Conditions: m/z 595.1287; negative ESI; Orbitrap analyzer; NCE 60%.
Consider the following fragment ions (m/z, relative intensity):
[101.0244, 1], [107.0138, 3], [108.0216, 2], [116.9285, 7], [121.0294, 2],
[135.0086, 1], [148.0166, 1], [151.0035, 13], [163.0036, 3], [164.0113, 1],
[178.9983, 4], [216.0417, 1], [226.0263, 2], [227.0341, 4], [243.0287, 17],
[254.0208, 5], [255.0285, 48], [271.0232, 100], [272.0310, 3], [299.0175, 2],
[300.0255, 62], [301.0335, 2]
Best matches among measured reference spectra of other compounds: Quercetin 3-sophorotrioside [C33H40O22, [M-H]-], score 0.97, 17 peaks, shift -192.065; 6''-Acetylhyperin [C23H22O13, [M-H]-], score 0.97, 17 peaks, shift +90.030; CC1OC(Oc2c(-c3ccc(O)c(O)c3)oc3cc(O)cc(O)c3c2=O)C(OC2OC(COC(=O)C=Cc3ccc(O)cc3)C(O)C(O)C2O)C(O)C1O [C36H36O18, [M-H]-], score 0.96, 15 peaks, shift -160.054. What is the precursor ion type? [M-H]-. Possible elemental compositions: C15H36Cl2FN6O9PS (-0.6 ppm), C23H27F2N8O3PS2 (+1.1 ppm), C26H28O16 (-2.9 ppm), C18H35Cl2F4N4O5PS (-3.2 ppm), C34H23F3N2O3S (-3.6 ppm); 492 CHNOPSFCl formulas within 5 ppm. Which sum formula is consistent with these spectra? C26H28O16. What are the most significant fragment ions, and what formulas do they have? 300.0255 C15H8O7-, 271.0232 C14H7O6-, 255.0285 C14H7O5-, 254.0208 C14H6O5-, 151.0035 C7H3O4-. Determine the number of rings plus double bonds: 13. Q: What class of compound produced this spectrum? Flavonoid glycosides. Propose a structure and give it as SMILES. O=c1c(OC2OC(CO)C(O)C(O)C2OC2OCC(O)(CO)C2O)c(-c2ccc(O)c(O)c2)oc2cc(O)cc(O)c12.
